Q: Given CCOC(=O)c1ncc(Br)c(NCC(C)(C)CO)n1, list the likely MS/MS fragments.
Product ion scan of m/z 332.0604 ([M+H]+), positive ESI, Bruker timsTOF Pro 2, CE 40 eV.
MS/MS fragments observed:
[69.071, 4.5] [86.097, 3.4] [144.940, 21.7] [146.956, 3.3] [147.940, 8.4] [171.951, 100.0] [172.935, 23.4] [173.967, 78.8] [185.967, 8.5] [189.962, 74.6] [201.962, 21.3] [224.990, 2.9] [240.014, 8.1] [242.029, 13.2] [258.025, 14.4] [260.040, 17.3]
